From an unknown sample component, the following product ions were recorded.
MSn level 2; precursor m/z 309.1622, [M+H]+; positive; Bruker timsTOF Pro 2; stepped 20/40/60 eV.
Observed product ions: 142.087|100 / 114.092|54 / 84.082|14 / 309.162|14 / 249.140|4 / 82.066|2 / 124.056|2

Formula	C16H21FN2O3
Name	methyl 1-{2-[(3-fluoro-4-methylphenyl)carbamoyl]ethyl}pyrrolidine-2-carboxylate
Smiles	COC(=O)C1CCCN1CCC(=O)Nc1ccc(C)c(F)c1
